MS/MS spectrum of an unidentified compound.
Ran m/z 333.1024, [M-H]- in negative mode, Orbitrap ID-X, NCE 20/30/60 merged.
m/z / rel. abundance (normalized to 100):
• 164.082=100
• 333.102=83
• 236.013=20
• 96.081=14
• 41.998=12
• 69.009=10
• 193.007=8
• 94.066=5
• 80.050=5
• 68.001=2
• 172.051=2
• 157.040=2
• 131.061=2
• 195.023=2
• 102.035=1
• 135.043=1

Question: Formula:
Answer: C15H18N4O3S
Question: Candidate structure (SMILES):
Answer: c1(S(N)(=O)=O)cccc(Cc2noc(C(C#N)(CC)CC)n2)c1
